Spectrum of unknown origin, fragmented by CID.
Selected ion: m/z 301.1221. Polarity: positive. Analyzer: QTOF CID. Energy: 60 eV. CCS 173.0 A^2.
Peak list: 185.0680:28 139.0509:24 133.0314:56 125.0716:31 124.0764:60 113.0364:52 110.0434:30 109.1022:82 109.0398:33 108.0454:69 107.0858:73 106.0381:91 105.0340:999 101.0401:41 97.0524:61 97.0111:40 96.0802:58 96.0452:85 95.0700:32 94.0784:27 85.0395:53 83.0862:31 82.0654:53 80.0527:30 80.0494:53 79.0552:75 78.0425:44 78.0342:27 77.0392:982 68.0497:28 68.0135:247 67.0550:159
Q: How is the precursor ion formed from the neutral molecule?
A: [M+H]+
Q: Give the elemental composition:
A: C13H20N2O4S
Q: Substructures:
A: amide
Q: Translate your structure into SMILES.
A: CCC(C)c1cc(C(=O)NC2CCS(=O)(=O)CC2)on1
